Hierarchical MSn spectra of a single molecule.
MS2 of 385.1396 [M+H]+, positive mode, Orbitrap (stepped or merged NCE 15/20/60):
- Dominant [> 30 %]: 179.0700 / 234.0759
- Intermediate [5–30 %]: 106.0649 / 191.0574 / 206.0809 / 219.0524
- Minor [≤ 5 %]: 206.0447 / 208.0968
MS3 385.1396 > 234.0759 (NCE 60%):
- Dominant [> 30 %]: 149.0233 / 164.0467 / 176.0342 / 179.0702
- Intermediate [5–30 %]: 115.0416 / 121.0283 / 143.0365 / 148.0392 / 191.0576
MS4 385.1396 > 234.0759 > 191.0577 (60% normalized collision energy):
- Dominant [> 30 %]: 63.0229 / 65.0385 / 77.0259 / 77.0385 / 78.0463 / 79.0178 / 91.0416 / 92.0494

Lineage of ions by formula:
C20H21N2O6+ -(C8H9NO2)-> C12H12NO4+ -(C2H3O)-> C10H9NO3+
1. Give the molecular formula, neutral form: C20H20N2O6
2. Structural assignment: COc1cc2cc(C(=O)NC(C(=O)O)c3ccccc3)[nH]c2c(OC)c1OC
